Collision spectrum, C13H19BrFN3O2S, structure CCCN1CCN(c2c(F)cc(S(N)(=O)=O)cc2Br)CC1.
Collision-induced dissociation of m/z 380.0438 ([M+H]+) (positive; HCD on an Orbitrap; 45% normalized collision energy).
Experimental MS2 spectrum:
mass: 44.0494; 56.0493; 58.0650; 70.0649; 86.0962; 98.0962; 100.1118; 135.0476; 136.0555; 151.0389; 179.0703; 213.9662; 214.9740; 215.9816; 257.0085; 294.9547; 306.9544; 337.9966; 378.0279; 380.0432
rel_int: 33; 4; 3; 10; 100; 12; 5; 3; 18; 4; 4; 4; 34; 2; 3; 59; 5; 7; 3; 14
